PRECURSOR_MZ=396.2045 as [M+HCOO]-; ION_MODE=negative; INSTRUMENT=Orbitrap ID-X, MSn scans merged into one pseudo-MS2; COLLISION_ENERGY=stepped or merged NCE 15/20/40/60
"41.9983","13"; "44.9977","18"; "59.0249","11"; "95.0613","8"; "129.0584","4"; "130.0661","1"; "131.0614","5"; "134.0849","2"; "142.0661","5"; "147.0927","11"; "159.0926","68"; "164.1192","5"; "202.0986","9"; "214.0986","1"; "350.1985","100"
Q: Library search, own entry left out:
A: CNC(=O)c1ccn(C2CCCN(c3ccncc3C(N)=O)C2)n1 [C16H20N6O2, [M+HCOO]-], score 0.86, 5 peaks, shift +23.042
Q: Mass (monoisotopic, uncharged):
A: 351.2059
Q: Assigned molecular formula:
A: C20H25N5O
Q: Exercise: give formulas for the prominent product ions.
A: 350.1985 C20H24N5O-, 202.0986 C11H12N3O-, 159.0926 C10H11N2-, 147.0927 C9H11N2-, 142.0661 C10H8N-, 95.0613 C5H7N2-, 59.0249 CH3N2O-, 41.9983 CNO-
Q: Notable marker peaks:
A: 41.9983 = cyanate
Q: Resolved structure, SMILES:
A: Cc1n[nH]c(C)c1C1CCCN1C(=O)NCCc1c[nH]c2ccccc12
